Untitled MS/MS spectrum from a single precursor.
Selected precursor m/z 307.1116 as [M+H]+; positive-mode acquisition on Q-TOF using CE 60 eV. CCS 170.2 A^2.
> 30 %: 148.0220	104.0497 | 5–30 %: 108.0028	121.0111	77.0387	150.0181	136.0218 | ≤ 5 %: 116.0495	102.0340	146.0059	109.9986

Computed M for [M+H]+: 307.1116 - 1.0073 = 306.1043
Formula: C15H18N2O3S, +1.7 ppm, RDBE 8 (one of 50 candidates at 10 ppm).
How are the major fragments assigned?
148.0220 C8H6NS+, loss of C7H13NO3
136.0218 C7H6NS+, loss of C8H13NO3
77.0387 C6H5+, loss of C9H14N2O3S; phenyl
Fragment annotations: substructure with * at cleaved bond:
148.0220 *Cc1nc2ccccc2s1
136.0218 *c1nc2ccccc2s1
Verdict: CC1COCCN1C(=O)COCc1nc2ccccc2s1 (formula C15H18N2O3S).
